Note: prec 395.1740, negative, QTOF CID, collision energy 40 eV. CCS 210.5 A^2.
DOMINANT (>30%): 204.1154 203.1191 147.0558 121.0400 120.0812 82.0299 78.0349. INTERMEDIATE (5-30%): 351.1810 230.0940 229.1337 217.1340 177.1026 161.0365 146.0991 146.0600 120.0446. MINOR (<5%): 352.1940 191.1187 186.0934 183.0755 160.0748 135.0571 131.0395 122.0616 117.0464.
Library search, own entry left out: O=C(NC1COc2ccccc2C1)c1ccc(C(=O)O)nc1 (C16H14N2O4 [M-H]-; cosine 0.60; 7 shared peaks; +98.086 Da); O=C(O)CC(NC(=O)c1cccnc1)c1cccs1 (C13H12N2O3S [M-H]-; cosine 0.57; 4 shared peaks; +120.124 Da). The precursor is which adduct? [M-H]-. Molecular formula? C21H24N4O4. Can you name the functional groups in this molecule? carboxylic acid, amide, tertiary amine, benzene ring, pyridine, piperazine. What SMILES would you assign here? OC(=O)c1ccc(C(=O)N2CCN(CC(=O)Nc3ccccc3CC)CC2)cn1. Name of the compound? 5-(4-{[(2-ethylphenyl)carbamoyl]methyl}piperazine-1-carbonyl)pyridine-2-carboxylic acid.
